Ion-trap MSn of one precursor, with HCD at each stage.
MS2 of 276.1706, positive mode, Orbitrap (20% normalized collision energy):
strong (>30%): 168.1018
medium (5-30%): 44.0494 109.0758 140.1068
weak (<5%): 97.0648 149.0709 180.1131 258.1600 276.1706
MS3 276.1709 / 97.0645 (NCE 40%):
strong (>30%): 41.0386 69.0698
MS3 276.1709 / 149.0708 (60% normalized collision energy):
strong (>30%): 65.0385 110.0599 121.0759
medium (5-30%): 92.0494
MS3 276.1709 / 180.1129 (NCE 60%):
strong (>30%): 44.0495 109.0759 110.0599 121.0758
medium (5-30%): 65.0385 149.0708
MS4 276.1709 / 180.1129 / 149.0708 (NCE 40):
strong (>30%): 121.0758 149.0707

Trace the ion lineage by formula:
C15H22N3O2+, minus C9H13N3O gives C6H9O+
C15H22N3O2+, minus C7H13NO gives C8H9N2O+
C15H22N3O2+, minus C6H8O gives C9H14N3O+, minus CH5N gives C8H9N2O+
adduct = [M+H]+
formula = C15H21N3O2
smiles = Cc1ccnc(NC(=O)CN(C)C(=O)C2CCCC2)c1
